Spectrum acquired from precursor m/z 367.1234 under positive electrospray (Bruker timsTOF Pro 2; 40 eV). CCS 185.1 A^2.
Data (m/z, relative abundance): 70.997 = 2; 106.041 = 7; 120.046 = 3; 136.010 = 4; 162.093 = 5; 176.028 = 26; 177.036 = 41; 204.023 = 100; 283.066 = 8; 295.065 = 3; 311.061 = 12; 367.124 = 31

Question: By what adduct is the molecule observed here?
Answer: [M+H]+
Question: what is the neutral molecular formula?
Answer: C19H18N4O2S
Question: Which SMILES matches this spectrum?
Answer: CCC1CN(C(=O)c2sc(-c3ncccn3)nc2C)c2ccccc2O1
Question: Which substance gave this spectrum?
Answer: 2-ethyl-4-[4-methyl-2-(pyrimidin-2-yl)-1,3-thiazole-5-carbonyl]-3,4-dihydro-2H-1,4-benzoxazine
